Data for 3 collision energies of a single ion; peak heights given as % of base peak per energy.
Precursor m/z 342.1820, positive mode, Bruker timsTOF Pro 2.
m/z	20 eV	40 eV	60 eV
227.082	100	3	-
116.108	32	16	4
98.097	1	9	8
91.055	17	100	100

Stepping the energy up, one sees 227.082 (C13H11N2O2+) lose its lead to 91.055 (C7H7+).
adduct: [M+H]+
formula: C19H23N3O3
smiles: CC1CN(C(=O)Nc2cccn(Cc3ccccc3)c2=O)CC(C)O1
